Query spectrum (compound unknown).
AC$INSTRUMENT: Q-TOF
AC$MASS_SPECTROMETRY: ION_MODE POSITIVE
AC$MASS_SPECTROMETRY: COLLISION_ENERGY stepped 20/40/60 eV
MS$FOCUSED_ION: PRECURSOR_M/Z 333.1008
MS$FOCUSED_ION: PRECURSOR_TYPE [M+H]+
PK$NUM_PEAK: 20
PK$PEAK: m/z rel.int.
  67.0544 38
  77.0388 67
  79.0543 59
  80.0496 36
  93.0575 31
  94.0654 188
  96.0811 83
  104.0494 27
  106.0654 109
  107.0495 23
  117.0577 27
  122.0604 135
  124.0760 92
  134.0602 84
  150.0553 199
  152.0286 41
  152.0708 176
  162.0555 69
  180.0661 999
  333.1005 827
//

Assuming [M+H]+, what neutral mass results? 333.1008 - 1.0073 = 332.0935 Da.
Mass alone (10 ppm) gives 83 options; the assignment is C17H17ClN2O3, error +2.3 ppm, RDBE 10.
Breaking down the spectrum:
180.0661 C9H10NO3+, loss of C8H8ClN
152.0708 C8H10NO2+, loss of C9H8ClNO
150.0553 C8H8NO2+, loss of C9H10ClNO
134.0602 C8H8NO+, loss of C9H10ClNO2
124.0760 C7H10NO+, loss of C10H8ClNO2
122.0604 C7H8NO+, loss of C10H10ClNO2
106.0654 C7H8N+, loss of C10H10ClNO3
96.0811 C6H10N+, loss of C11H8ClNO3
94.0654 C6H8N+, loss of C11H10ClNO3
Which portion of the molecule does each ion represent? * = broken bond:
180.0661 *C(=O)c1coc(C2CCOCC2)n1
152.0708 *c1coc(C2CCOCC2)n1
150.0553 *c1coc(C2CCOCC2)n1
The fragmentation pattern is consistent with O=C(c1coc(C2CCOCC2)n1)N1CCc2cc(Cl)ccc21, formula C17H17ClN2O3.
